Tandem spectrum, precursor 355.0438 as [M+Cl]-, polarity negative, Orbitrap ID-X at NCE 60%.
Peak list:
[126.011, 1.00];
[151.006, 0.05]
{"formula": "C16H17ClN2OS", "groups": "methoxy; aniline nitrogen; benzene ring; aryl chloride", "smiles": "COc1ccc(CCNC(=S)Nc2cccc(Cl)c2)cc1", "name": "1-(3-chlorophenyl)-3-[2-(4-methoxyphenyl)ethyl]thiourea"}
